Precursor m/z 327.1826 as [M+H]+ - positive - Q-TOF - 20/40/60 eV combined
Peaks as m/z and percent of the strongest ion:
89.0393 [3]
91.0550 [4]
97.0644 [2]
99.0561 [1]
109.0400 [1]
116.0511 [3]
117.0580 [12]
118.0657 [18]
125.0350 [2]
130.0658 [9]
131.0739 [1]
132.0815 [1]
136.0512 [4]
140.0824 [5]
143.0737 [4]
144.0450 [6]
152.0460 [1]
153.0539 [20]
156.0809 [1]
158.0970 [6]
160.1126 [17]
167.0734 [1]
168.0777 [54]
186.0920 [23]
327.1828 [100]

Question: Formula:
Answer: C18H22N4O2
Question: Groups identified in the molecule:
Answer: amide, methoxy, benzene ring, indole, pyrazole
Question: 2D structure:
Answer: CCCn1c(C(=O)Nc2c(C)nn(C)c2OC)cc2ccccc21
